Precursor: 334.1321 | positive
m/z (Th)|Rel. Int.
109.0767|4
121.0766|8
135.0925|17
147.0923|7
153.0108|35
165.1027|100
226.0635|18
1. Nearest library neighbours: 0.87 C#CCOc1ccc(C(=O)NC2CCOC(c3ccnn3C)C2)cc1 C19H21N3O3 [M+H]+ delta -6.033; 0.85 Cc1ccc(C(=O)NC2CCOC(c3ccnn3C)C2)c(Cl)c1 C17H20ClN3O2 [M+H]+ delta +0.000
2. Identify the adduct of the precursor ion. [M+H]+
3. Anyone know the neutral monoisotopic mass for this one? 333.1244
4. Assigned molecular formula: C17H20ClN3O2
5. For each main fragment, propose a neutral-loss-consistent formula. 226.0635 C11H13ClNO2+; 165.1027 C9H13N2O+; 153.0108 C8H6ClO+; 147.0923 C9H11N2+; 135.0925 C8H11N2+; 121.0766 C7H9N2+; 109.0767 C6H9N2+
6. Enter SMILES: Cc1ccc(C(=O)NC2CCOC(c3cnn(C)c3)C2)c(Cl)c1
7. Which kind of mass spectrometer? Bruker timsTOF Pro 2
8. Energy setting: 20 eV
9. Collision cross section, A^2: 179.1
